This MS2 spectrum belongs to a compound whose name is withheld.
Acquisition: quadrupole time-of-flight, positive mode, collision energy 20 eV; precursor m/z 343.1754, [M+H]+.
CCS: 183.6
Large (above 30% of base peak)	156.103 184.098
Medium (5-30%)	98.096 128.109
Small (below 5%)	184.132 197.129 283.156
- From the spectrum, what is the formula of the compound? C18H22N4O3
- Give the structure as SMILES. COC1CCCCN(CC(=O)Nc2c[nH]nc2-c2ccccc2)C1=O
